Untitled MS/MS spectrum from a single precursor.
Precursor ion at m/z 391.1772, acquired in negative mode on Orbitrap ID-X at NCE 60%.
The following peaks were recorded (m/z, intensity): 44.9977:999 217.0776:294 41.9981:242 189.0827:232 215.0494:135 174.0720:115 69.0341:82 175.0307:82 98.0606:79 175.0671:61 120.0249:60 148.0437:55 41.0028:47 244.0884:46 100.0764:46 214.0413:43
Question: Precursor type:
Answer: [M+HCOO]-
Question: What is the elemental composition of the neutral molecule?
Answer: C18H23FN4O2
Question: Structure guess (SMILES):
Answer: CCCc1c(NC(=O)N2CCC(O)CC2)cnn1-c1cccc(F)c1
